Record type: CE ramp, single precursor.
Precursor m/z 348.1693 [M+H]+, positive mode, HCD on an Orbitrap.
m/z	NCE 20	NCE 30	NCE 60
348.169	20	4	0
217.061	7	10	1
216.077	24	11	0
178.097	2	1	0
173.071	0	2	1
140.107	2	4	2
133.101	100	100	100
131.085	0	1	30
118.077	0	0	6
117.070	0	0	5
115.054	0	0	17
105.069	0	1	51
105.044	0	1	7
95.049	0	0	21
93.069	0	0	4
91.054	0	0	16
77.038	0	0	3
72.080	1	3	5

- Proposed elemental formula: C21H21N3O2
- Candidate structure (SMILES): Cc1cc(C)cc(C(C)NC(=O)c2ccc(=O)n(-c3ccccc3)n2)c1
